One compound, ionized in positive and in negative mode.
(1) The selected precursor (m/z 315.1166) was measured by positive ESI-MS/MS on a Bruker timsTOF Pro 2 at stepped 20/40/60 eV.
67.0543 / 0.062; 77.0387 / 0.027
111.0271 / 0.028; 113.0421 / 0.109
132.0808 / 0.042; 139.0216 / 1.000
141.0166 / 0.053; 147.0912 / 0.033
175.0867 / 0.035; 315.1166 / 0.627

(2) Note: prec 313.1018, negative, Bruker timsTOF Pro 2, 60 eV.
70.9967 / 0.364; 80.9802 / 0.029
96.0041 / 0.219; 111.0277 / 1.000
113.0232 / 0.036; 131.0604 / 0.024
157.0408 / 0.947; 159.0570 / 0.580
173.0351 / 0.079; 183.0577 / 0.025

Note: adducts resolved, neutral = 314.1093 from 315.1166 as [M+H]+, 314.1091 from 313.1018 as [M-H]-.
Q: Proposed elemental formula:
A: C17H18N2O2S
Q: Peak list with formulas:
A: from the [M-H]- precursor, 173.0351 C9H5N2O2-, 159.0570 C9H7N2O-, 157.0408 C9H5N2O-, 111.0277 C6H7S-, 96.0041 C5H4S-
Q: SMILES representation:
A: Cc1cc(C(=O)Nc2ccc3c(c2)CCCC(=O)N3)sc1C
